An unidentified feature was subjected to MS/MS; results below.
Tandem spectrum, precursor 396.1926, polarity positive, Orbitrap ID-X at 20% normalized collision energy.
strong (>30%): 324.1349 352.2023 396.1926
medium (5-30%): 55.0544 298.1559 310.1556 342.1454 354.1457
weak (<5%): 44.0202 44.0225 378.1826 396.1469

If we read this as [M+H]+, the neutral should be 396.1926 - 1.0073 = 395.1853 Da.
The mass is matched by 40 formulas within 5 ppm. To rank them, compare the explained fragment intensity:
C15H30F4NO4P +1.2 ppm, 98%
C22H25N3O4 +2.1 ppm, 98%
C14H26F5N3O4 +2.5 ppm, 98%
Equal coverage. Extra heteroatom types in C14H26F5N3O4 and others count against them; C22H25N3O4 stands (+2.1 ppm, RDBE 12).
Explained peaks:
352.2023 C21H26N3O2+, loss of carbon dioxide (CO2)
342.1454 C18H20N3O4+, loss of C4H6
324.1349 C18H18N3O3+, loss of C4H8O
298.1559 C17H20N3O2+, loss of C5H6O2
55.0544 C4H7+, loss of C18H19N3O4
Best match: C1NCCCC1c1cc(-c2c(O)cccc2OCC2CC2)nc2c1COC(=O)N2 [C22H25N3O4]
